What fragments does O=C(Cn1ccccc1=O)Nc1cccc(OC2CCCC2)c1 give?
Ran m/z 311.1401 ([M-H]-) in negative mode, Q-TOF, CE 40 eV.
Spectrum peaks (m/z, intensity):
-----
[78.036,4]
[80.026,4]
[81.035,6]
[94.030,56]
[107.038,6]
[108.046,100]
[134.025,78]
[176.108,5]
-----
CCS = 184.5
